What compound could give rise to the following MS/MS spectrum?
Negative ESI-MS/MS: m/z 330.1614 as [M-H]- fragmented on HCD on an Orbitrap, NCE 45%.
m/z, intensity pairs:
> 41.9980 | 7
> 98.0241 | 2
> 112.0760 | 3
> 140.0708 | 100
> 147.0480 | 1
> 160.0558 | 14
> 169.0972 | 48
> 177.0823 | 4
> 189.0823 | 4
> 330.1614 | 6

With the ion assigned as [M-H]-, the free molecule has mass 330.1614 + 1.0073 = 331.1687.
Accurate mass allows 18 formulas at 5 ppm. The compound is C18H22FN3O2 (-2.8 ppm, 9 rings plus double bonds).
Fragment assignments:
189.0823 C11H10FN2-, loss of C7H11NO2
169.0972 C8H13N2O2-, loss of C10H8FN
160.0558 C10H7FN-, loss of C8H14N2O2
140.0708 C7H10NO2-, loss of C11H11FN2
41.9980 CNO-, loss of C17H21FN2O; cyanate
These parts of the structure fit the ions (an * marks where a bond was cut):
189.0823 *CN(*)CCc1c[nH]c2ccc(F)cc12
169.0972 *N1CC(C(=O)NC(C)C)CC1=O
160.0558 *CCc1c[nH]c2ccc(F)cc12
Pretty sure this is CC(C)NC(=O)C1CC(=O)N(CCc2c[nH]c3ccc(F)cc23)C1 - formula checks out as C18H22FN3O2.
